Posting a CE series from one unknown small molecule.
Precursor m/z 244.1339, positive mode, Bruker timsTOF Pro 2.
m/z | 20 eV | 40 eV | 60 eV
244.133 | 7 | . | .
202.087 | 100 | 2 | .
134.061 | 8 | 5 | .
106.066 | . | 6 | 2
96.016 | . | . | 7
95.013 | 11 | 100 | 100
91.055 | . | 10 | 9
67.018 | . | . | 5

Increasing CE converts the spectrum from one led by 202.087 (C12H12NO2+) to one led by 95.013 (C5H3O2+).
Name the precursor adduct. [M+H]+. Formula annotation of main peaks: 202.087 C12H12NO2+, 95.013 C5H3O2+, 91.055 C7H7+. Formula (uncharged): C15H17NO2. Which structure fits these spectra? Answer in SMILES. Cc1cccc(C(C)C)c1NC(=O)c1ccoc1.
